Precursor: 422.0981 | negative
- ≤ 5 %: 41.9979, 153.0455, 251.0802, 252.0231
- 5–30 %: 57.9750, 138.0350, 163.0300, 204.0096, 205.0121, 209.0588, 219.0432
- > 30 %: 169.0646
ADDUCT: [M-H]-
FORMULA: C22H18FN3O3S
FRAGMENTS: 41.9979 CNO-
DIAGNOSTIC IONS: 41.9979 = cyanate
SMILES: O=C(COc1ccccc1-c1ccccc1)NNC(=S)NC(=O)c1ccc(F)cc1
INSTRUMENT: Orbitrap ID-X
COLLISION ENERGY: NCE 30
